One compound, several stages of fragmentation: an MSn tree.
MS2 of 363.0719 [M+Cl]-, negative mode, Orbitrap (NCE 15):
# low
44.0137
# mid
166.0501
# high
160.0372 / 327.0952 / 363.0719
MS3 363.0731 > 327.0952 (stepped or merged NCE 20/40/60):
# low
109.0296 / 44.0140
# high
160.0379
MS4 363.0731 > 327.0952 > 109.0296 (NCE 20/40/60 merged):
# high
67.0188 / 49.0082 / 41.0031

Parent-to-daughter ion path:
C15H15ClF3N2O3- -(ClH)-> C15H14F3N2O3- -(C9H9F3N2O)-> C6H5O2-
{"formula": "C15H15F3N2O3", "smiles": "O=C(NCCC(O)c1ccco1)Nc1ccc(C(F)(F)F)cc1"}
